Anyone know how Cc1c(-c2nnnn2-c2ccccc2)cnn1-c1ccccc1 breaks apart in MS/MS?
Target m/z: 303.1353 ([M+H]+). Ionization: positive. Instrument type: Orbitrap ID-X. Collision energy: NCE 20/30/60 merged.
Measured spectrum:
92.0492(16)
95.0489(42)
105.0445(21)
118.0649(43)
184.0869(20)
260.1183(81)
275.1293(100)
303.1335(33)
